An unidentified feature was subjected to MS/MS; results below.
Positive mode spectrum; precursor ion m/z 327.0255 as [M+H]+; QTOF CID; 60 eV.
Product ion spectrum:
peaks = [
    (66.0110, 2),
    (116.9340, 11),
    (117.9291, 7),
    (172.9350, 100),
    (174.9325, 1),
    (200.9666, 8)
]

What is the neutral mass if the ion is [M+H]+? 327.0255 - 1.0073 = 326.0182 Da.
Allowing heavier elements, C12H12BrFN4O fits at +1.1 ppm (RDBE 8).
Fragment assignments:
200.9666 C6H6BrN2O+, loss of C6H7FN2
172.9350 C4H2BrN2O+, loss of C8H11FN2
Record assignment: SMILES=c1ccnc(N(C)C(=O)c2nn(CC)cc2Br)c1F; formula=C12H12BrFN4O
